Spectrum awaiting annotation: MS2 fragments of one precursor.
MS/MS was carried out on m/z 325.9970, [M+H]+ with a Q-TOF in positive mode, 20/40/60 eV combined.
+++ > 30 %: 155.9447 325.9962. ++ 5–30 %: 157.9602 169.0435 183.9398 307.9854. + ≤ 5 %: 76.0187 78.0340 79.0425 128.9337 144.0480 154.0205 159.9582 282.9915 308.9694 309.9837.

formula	C12H12BrN3OS
smiles	CCc1nc(NC(=O)c2cncc(Br)c2)sc1C
